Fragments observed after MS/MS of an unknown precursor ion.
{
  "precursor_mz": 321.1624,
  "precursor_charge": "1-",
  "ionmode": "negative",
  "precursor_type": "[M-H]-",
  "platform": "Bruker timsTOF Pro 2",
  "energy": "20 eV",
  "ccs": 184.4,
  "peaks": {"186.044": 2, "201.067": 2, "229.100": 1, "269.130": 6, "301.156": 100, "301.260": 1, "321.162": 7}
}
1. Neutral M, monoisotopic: 322.1693
2. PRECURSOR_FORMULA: C17H22FN2O3-
3. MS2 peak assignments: 301.156 C17H21N2O3-; 269.130 C16H17N2O2-
4. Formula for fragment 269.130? C16H17N2O2-
5. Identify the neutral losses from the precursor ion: FH (hydrogen fluoride) to 301.156
6. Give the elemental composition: C17H23FN2O3
7. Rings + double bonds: 7
8. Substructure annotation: amide; methoxy; benzene ring; aryl fluoride
9. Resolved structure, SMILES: COC1(C)CC(NC(=O)c2ccc(F)c(NC(C)=O)c2)C1(C)C
10. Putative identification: 3-acetamido-4-fluoro-N-(3-methoxy-2,2,3-trimethylcyclobutyl)benzamide
